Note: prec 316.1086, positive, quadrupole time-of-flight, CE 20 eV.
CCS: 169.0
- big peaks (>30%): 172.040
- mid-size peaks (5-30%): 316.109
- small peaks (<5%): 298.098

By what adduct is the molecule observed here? [M+H]+
What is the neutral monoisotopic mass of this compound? 315.1008
MolecularFormula: C19H13N3O2
Identify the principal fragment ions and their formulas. 298.098 C19H12N3O+; 172.040 C10H6NO2+
Enter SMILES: c1cc2cccc(C(=O)Nc3cccc4cccnc34)c2nc1O
Putative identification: 2-hydroxy-N-(quinolin-8-yl)quinoline-8-carboxamide
